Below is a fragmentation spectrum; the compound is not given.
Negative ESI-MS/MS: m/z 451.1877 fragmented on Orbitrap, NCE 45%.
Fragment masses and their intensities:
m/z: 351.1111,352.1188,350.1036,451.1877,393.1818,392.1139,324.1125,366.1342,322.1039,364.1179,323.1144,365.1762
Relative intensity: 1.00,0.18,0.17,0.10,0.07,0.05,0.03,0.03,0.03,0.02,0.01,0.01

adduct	[M-H]-
formula	C26H24N6O2
smiles	CC(C)NC(=O)COc1cccc(-c2nc(Nc3ccc4[nH]ncc4c3)c3ccccc3n2)c1
